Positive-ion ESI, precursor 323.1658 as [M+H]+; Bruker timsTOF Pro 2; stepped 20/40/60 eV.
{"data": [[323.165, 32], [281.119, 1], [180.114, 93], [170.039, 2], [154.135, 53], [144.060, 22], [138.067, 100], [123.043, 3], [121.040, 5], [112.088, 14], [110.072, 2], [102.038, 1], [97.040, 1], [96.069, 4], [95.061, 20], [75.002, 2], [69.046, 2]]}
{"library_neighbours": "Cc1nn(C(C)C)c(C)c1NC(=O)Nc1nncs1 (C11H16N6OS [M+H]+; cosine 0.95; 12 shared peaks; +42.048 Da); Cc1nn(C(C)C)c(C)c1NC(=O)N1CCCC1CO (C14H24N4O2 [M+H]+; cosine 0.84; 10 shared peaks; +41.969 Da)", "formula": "C14H22N6OS", "precursor_ion": "C14H23N6OS+", "fragments": "180.114 C9H14N3O+, 154.135 C8H16N3+, 144.060 C5H10N3S+, 138.067 C6H8N3O+, 95.061 C5H7N2+", "smiles": "Cc1nn(C(C)C)c(C)c1NC(=O)Nc1nnc(C(C)C)s1"}
